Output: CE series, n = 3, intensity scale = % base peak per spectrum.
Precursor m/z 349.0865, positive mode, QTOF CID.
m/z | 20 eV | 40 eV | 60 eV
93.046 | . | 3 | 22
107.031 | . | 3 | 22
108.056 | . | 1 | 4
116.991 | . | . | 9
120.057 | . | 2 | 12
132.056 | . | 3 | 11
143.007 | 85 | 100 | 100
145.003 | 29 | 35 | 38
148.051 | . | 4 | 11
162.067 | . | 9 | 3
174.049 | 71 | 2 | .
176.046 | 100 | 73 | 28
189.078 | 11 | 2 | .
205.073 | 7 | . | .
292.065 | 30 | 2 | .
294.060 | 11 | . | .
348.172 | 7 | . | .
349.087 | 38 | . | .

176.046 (C8H6N3O2+) dominates at low energy and 143.007 (C7H5ClF+) at high energy.
Adduct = [M+H]+
Formula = C16H14ClFN4O2
Smiles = CN(Cc1ccc(Cl)c(F)c1)C(=O)c1cnc2c(cnn2C)c1O
